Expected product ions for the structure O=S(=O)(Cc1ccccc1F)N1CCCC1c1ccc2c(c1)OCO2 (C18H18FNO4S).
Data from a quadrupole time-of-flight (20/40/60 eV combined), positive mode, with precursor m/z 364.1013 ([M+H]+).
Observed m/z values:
m/z;Height;ion
83.0289;100;
109.0444;53;C7H6F+
114.0377;29;
126.0361;46;C6H8NS+
145.0465;48;
174.0725;75;
187.0650;50;
208.0709;73;
